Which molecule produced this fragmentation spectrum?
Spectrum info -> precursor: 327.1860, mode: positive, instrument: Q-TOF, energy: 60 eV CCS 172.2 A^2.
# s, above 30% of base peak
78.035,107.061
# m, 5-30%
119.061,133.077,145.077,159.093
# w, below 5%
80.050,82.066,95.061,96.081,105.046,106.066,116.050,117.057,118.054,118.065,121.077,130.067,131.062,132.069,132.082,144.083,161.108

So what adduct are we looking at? [M+H]+. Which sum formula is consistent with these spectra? C15H26N4O2S. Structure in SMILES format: CC(C)N(C)S(=O)(=O)N(C)C1CCN(c2ccccn2)CC1.
